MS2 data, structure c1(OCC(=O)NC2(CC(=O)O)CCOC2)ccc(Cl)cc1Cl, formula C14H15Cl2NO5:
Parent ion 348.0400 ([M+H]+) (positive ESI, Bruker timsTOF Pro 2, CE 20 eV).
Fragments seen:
111.0446|25.6 [C6H7O2+]
129.0552|100.0 [C6H9O3+]
174.9720|11.0 [C7H5Cl2O+]
187.0848|12.9 [C8H13NO4+]
219.9934|40.6 [C8H8Cl2NO2+]
288.0195|49.7 [C12H12Cl2NO3+]
330.0305|66.6 [C14H14Cl2NO4+]
348.0408|95.1 [C14H16Cl2NO5+]
